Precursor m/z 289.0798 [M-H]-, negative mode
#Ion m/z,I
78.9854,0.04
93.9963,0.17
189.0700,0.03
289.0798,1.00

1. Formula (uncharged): C10H18N4O2S2
2. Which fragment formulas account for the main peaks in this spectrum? 93.9963 CH4NO2S-, 78.9854 CH3O2S-
3. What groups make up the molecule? sulfonamide, piperidine
4. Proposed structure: Cc1nsc(N2CCCCC2CNS(C)(=O)=O)n1
5. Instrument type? Orbitrap ID-X
6. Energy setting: 20% (normalized)
